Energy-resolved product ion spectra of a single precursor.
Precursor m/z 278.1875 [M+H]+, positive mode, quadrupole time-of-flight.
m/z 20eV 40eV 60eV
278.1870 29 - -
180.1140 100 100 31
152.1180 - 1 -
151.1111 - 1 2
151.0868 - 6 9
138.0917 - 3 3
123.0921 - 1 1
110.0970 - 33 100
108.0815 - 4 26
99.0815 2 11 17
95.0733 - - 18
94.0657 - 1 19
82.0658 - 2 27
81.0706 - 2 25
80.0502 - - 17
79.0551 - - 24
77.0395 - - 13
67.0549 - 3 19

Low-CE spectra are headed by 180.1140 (C9H14N3O+); high-CE spectra are headed by 110.0970 (C7H12N+).
FORMULA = C15H23N3O2
SMILES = c1(C2(OC)CCCC2)noc(C23CCCN(CC2)C3)n1
